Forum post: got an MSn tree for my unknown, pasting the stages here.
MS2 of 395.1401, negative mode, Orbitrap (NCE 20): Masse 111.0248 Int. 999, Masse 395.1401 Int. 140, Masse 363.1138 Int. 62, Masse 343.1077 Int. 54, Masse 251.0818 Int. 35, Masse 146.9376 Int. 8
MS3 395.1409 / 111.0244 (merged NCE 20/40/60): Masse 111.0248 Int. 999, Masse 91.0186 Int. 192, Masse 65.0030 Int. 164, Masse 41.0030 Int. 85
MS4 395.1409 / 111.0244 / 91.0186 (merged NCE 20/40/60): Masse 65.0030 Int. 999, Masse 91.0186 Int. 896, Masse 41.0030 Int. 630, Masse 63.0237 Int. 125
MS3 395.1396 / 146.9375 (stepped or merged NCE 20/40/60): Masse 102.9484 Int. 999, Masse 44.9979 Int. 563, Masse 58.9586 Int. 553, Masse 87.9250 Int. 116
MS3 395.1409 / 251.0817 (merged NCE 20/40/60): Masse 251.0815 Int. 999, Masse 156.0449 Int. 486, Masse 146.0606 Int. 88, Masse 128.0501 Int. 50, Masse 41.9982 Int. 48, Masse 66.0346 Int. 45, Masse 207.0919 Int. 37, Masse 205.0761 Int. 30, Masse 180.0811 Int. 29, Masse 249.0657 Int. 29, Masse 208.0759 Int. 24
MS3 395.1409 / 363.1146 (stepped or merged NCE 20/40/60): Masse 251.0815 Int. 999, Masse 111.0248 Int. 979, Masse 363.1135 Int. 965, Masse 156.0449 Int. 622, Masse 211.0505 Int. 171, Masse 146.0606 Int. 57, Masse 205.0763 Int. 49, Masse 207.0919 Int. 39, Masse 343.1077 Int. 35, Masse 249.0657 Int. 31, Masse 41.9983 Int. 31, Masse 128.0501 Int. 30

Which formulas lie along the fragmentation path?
C22H20FN2O4-, minus C13H17FN2O4 gives C9H3-
C22H20FN2O4-, minus C7H9FO2 gives C15H11N2O2-
C22H20FN2O4-, minus CH4O gives C21H16FN2O3-
- Adduct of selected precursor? [M-H]-
- Predicted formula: C22H21FN2O4
- Propose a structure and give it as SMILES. COC(=O)C1CC(Oc2ccccc2F)CN1C(=O)Cc1c[nH]c2ccccc12
